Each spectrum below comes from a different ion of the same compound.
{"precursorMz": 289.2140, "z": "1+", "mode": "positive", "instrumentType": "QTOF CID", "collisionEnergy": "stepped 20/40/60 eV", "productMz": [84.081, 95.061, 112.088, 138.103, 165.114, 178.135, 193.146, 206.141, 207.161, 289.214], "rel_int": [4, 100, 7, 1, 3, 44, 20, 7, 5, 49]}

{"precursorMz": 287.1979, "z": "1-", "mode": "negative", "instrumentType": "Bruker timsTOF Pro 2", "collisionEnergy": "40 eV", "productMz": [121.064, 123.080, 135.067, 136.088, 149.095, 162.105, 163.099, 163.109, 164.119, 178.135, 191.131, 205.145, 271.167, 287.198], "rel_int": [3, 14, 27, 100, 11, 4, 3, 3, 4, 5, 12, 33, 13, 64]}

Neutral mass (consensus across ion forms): 288.2067 from 289.2140 as [M+H]+; 288.2052 from 287.1979 as [M-H]-
Empirical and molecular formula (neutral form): C15H24N6. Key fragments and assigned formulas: from the [M-H]- precursor, 271.167 C14H19N6-, 205.145 C11H17N4-, 136.088 C7H10N3-, 135.067 C6H7N4-, 123.080 C6H9N3-. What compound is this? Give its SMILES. c1(CN2CCCCC2c2n[nH]c(C(C)C)n2)ccnn1C.
